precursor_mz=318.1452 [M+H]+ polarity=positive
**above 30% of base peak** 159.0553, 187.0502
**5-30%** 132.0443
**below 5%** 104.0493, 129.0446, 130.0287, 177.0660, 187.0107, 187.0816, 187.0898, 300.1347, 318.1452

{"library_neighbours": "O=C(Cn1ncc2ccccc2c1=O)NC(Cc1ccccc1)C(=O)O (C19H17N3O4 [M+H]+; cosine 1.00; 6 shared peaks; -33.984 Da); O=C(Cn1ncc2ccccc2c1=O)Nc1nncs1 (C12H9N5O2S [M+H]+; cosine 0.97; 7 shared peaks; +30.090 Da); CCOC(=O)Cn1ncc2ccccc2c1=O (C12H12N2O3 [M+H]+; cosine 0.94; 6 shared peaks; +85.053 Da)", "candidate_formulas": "C9H19N9O2S (-1.0 ppm), C16H19N3O4 (+1.2 ppm), C12H26F2NO2PS (-3.4 ppm), C12H23F3NO3P (+3.7 ppm), C10H20N7O3P (+4.4 ppm); 20 CHNOPSFCl formulas within 5 ppm", "formula": "C16H19N3O4", "fragments": "187.0502 C10H7N2O2+; 159.0553 C9H7N2O+", "smiles": "C(=O)(Cn1ncc2ccccc2c1=O)NC(CC(C)C)C(=O)O", "instrument": "Orbitrap ID-X", "collision_energy": "stepped or merged NCE 15/20/60"}
